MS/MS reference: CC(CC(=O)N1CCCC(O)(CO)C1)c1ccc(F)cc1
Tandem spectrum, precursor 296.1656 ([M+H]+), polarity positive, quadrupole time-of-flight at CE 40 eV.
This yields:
77.039	47
80.050	23
81.058	28	C5H7N+
83.074	25	C5H9N+
84.082	185	C5H10N+
96.081	859	C6H10N+
103.055	269
109.045	46	C7H6F+
114.092	516	C6H12NO+
123.061	999	C8H8F+
132.103	62	C6H14NO2+
